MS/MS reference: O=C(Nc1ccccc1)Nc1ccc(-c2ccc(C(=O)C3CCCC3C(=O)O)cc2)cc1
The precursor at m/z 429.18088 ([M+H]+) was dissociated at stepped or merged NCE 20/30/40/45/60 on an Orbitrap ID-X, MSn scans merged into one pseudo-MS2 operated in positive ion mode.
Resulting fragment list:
'51.02296' '0.355' C4H3+
'53.03858' '0.032' C4H5+
'67.05411' '0.118' C5H7+
'77.03853' '0.190' C6H5+
'93.05723' '0.026' C6H7N+
'94.06506' '1.000' C6H8N+
'95.04907' '0.443' C6H7O+
'105.04467' '0.057' C6H5N2+
'115.05420' '0.035' C9H7+
'139.05421' '0.041' C11H7+
'141.06986' '0.050' C11H9+
'166.06521' '0.053' C12H8N+
'167.07302' '0.186' C12H9N+
'168.08087' '0.124' C12H10N+
'169.06490' '0.037' C12H9O+
'180.05713' '0.031' C13H8O+
'196.07578' '0.307' C13H10NO+
'222.05521' '0.083' C14H8NO2+
'310.14410' '0.119' C19H20NO3+
'429.18088' '0.198' C26H25N2O4+
